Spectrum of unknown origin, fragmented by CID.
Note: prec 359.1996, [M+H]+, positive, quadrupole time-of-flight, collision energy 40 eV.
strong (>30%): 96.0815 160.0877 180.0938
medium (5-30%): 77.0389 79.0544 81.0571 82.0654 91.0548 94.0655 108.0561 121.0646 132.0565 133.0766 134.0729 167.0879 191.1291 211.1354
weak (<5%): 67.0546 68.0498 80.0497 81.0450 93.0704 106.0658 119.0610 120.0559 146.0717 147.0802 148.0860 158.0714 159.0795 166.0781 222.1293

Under [M+H]+, neutral M equals 359.1996 - 1.0073 = 358.1923 Da.
Even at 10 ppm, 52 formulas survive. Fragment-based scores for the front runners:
C15H24F2N6O2 -1.6 ppm, 99%
C18H23FN6O +1.6 ppm, 100%
C18H26N6S -4.6 ppm, 100%
Both C18H23FN6O and C18H26N6S account for the product ions equally. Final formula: C18H23FN6O (+1.6 ppm, RDBE 10).
Explaining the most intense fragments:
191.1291 C10H15N4+, loss of C8H9FN2O
180.0938 C9H11FN3+, loss of C9H13N3O
121.0646 C8H9O+, loss of C10H15FN6
108.0561 C5H6N3+, loss of C13H18FN3O
96.0815 C6H10N+, loss of C12H14FN5O
94.0655 C6H8N+, loss of C12H16FN5O
82.0654 C5H8N+, loss of C13H16FN5O
79.0544 C6H7+, loss of C12H17FN6O
77.0389 C6H5+, loss of C12H19FN6O
These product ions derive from C#CCCC1(CCC(=O)N(C)CC2CC(F)CN2c2ccncn2)N=N1, molecular formula C18H23FN6O.
Spatial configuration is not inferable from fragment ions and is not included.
